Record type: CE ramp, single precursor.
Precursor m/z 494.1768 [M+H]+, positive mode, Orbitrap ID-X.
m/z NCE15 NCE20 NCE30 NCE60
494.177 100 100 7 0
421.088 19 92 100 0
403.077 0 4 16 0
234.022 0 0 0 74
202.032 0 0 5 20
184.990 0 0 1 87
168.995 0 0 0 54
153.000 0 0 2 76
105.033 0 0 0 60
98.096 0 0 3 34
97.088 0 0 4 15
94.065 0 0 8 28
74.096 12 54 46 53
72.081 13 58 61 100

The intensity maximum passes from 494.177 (C23H32N3O5S2+) at low energy to 72.081 (C4H10N+) at high energy.
Which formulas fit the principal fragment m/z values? 421.088 C19H21N2O5S2+, 403.077 C19H19N2O4S2+, 234.022 C11H8NO3S+, 202.032 C11H8NOS+, 168.995 C7H5O3S+, 153.000 C7H5O2S+, 105.033 C7H5O+, 98.096 C6H12N+. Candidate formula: C23H31N3O5S2. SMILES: CCN(CC)S(=O)(=O)c1ccc(NC(=O)c2cccc(S(=O)(=O)N3CCC(C)CC3)c2)cc1.
